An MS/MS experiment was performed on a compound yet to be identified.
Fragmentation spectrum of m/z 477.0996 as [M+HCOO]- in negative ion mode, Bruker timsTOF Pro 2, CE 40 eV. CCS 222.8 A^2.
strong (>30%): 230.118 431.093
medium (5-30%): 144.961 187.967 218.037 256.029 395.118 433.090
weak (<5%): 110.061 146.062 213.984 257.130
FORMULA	C22H22Cl2N2O3
SMILES	C1OCc2ccc(CNC(=O)C3CCCN(C(=O)c4ccc(Cl)c(Cl)c4)C3)cc21
